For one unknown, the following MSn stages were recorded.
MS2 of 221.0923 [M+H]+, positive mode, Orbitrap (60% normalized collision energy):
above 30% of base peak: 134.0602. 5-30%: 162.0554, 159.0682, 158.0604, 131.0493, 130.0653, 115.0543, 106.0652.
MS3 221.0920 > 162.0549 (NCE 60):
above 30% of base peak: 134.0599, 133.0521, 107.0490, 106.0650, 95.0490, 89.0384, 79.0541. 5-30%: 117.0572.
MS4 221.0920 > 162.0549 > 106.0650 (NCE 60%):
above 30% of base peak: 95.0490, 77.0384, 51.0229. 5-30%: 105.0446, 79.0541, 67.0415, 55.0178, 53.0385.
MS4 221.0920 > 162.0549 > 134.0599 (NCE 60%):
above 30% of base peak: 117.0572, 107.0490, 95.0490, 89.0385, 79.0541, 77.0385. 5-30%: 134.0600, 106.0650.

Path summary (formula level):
C11H13N2O3+ -(C2H5NO)-> C9H8NO2+ -(C2O2)-> C7H8N+
C11H13N2O3+ -(C2H5NO)-> C9H8NO2+ -(CO)-> C8H8NO+
- Formula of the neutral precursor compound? C11H12N2O3
- How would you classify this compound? Indoles and derivatives / Tryptamines and derivatives
- Connectivity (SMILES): Oc1ccc2[nH]cc(CC(N)C(=O)O)c2c1
- What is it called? 5-hydroxy-L-tryptophan
